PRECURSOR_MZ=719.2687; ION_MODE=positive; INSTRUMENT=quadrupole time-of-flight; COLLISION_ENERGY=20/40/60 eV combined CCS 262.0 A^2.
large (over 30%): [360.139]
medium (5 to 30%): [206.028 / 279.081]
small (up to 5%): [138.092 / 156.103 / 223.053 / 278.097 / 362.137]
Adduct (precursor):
[2M+H]+
Candidate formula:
C18H21N3O3S
Give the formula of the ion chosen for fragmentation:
C36H43N6O6S2+
2D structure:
N1(C(=O)c2ccc3c(c2)NC(=O)CCS3)CC(NC(=O)C2CCC2)C1
What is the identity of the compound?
N-[1-(4-oxo-2,3,4,5-tetrahydro-1,5-benzothiazepine-7-carbonyl)azetidin-3-yl]cyclobutanecarboxamide
